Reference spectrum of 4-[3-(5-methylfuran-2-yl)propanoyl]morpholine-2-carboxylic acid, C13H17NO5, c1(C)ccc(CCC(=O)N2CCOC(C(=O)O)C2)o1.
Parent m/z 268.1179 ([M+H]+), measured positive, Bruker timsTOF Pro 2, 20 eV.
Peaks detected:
{86.0612, 202} "C4H8NO+"
{95.0497, 575} "C6H7O+"
{132.0662, 999} "C5H10NO3+"
{137.0604, 24} "C8H9O2+"
{180.1014, 27} "C10H14NO2+"
{222.1129, 58} "C12H16NO3+"
{268.1194, 220} "C13H18NO5+"
